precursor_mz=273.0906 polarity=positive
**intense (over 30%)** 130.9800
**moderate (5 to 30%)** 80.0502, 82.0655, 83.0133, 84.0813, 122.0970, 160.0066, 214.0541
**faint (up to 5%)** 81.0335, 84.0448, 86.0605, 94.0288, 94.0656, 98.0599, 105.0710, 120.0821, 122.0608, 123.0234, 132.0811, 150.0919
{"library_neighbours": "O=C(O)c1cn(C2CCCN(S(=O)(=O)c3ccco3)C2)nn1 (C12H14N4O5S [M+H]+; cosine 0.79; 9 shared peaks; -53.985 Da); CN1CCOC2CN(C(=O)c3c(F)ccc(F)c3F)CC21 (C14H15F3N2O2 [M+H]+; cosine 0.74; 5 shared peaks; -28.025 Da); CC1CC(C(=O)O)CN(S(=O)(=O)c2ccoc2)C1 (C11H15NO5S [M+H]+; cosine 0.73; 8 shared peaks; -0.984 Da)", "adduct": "[M+H]+", "neutral_mass": "272.0831", "formula": "C11H16N2O4S", "precursor_ion": "C11H17N2O4S+", "fragments": "160.0066 C5H6NO3S+, 130.9800 C4H3O3S+, 84.0813 C5H10N+, 82.0655 C5H8N+, 80.0502 C5H6N+", "rdbe": "5", "smiles": "CNC(=O)C1CCN(S(=O)(=O)c2ccco2)CC1", "instrument": "Bruker timsTOF Pro 2", "collision_energy": "40 eV", "ccs": "155.0"}
